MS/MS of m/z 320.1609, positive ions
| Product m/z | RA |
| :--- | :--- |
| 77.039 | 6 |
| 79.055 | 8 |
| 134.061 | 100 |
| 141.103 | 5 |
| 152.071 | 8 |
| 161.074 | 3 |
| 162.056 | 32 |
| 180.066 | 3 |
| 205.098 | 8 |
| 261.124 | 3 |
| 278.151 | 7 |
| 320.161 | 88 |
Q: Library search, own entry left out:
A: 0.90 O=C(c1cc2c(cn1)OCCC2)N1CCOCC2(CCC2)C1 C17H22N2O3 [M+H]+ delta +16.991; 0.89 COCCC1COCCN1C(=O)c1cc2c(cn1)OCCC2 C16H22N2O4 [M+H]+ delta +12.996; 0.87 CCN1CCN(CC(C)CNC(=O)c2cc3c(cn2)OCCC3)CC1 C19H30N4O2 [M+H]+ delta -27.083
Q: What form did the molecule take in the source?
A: [M+H]+
Q: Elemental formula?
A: C16H21N3O4
Q: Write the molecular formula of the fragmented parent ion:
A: C16H22N3O4+
Q: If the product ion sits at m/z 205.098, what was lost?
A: C5H9NO2
Q: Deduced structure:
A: CC(=O)NCC1CN(C(=O)c2cc3c(cn2)OCCC3)CCO1
Q: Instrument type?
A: Bruker timsTOF Pro 2
Q: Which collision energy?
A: 20/40/60 eV combined
Q: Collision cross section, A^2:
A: 172.2
